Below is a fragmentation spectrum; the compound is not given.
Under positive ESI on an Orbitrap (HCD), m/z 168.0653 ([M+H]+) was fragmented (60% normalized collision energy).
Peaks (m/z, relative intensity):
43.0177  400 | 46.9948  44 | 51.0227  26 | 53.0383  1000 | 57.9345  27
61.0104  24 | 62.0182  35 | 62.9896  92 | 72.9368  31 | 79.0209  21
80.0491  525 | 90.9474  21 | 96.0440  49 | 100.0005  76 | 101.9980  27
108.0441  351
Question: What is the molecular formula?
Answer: C8H9NO3
Question: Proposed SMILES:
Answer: Cc1oc(C2CC2)nc1C(=O)O
